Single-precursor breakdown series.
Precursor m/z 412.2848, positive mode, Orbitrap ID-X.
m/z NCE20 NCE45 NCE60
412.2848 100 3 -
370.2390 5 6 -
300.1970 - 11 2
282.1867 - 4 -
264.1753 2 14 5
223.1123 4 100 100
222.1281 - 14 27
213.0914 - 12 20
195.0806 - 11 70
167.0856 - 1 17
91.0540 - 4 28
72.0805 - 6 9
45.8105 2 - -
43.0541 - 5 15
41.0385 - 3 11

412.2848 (C26H38NO3+) dominates at low energy and 223.1123 (C16H15O+) at high energy.
{"adduct": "[M+H]+", "formula": "C26H37NO3", "class": "Benzenoids > Benzene and substituted derivatives > Diphenylmethanes", "smiles": "CC(C)C(=O)Oc1ccc(CO)cc1C(CCN(C(C)C)C(C)C)c1ccccc1", "name": "Fesoterodine"}
